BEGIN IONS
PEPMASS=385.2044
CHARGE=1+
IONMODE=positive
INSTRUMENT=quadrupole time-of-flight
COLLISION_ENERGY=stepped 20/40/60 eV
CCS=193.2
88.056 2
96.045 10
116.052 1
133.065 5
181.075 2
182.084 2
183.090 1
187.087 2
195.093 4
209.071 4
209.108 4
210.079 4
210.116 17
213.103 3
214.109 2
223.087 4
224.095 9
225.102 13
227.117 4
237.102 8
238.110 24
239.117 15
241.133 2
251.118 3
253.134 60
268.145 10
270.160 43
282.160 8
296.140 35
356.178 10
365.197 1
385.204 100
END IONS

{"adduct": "[M+H]+", "candidate_formulas": "C16H28F4N4S (+0.1 ppm), C21H25FN4O2 (+2.5 ppm), C13H26F6N4O2 (+2.9 ppm), C11H29FN10S2 (-8.0 ppm), C11H29ClN10OS (+9.4 ppm); 69 CHNOPSFCl formulas within 10 ppm", "formula": "C21H25FN4O2", "fragments": "296.140 C17H18N3O2+; 270.160 C16H20N3O+; 238.110 C15H14N2O+", "smiles": "COc1ccc(-c2ccnc(C3CCN(C(=O)C4(F)CCNC4)CC3)n2)cc1"}
